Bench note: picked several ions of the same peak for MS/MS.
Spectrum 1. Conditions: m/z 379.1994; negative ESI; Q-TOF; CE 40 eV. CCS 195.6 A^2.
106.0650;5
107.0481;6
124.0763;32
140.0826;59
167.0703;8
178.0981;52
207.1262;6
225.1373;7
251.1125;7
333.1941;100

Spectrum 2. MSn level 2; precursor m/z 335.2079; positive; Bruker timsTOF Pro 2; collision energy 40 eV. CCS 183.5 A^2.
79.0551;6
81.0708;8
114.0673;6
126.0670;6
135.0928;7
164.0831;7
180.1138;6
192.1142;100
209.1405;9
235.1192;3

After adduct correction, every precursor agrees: 334.2012 from 379.1994 as [M+HCOO]-; 334.2006 from 335.2079 as [M+H]+.
{"formula": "C17H26N4O3", "fragments": "from the [M+HCOO]- precursor, 333.1941 C17H25N4O3-; 251.1125 C11H15N4O3-; 178.0981 C9H12N3O-; 140.0826 C6H10N3O-; 124.0763 C7H10NO-", "smiles": "Cn1nc(C2CC(O)C(CNC(=O)C=C3CCCC3)C2)n(C)c1=O"}
